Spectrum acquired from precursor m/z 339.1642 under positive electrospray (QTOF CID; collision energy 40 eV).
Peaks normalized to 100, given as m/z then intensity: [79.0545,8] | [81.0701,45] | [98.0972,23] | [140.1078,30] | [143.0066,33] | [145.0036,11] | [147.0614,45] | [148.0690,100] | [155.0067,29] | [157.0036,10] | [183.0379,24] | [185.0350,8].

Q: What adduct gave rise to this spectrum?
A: [M+H]+
Q: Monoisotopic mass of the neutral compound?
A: 338.1561
Q: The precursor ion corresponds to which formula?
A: C18H25ClFN2O+
Q: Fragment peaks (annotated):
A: 148.0690 C10H9F+; 147.0614 C10H8F+; 81.0701 C6H9+
Q: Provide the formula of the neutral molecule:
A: C18H24ClFN2O
Q: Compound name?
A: N-[4-({[1-(2-chloro-4-fluorophenyl)cyclopropyl]methyl}amino)cyclohexyl]acetamide
Q: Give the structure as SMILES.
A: CC(=O)NC1CCC(NCC2(c3ccc(F)cc3Cl)CC2)CC1
